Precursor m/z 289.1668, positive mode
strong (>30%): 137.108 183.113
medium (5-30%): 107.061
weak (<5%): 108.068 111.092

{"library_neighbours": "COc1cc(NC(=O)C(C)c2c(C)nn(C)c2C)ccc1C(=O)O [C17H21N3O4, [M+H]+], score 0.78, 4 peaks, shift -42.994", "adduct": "[M+H]+", "formula": "C15H20N4O2", "fragments": "137.108 C8H13N2+, 108.068 C6H8N2+, 107.061 C6H7N2+", "smiles": "Cc1nn(C)c(C)c1C(C)C(=O)Nc1cnccc1CO", "instrument": "Bruker timsTOF Pro 2", "collision_energy": "40 eV"}
